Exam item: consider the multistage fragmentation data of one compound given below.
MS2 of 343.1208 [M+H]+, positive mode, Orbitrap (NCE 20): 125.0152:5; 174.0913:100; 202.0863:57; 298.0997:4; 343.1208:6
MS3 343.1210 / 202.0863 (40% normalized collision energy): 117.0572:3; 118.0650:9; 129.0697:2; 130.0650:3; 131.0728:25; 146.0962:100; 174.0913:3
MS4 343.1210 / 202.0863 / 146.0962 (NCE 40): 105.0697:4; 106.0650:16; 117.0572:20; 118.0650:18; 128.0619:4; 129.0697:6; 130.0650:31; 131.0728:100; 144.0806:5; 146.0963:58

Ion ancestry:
C19H20ClN2O2+, minus C7H8ClN gives C12H12NO2+, minus C2O2 gives C10H12N+
- Determine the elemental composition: C19H19ClN2O2
- What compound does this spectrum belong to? N-[(2-CHLOROPHENYL)METHYL]-2-(3,3-DIMETHYL-2-OXO-2,3-DIHYDRO-1H-INDOL-1-YL)ACETAMIDE
- Inferred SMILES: CC1(C)C(=O)N(CC(=O)NCc2ccccc2Cl)c2ccccc21
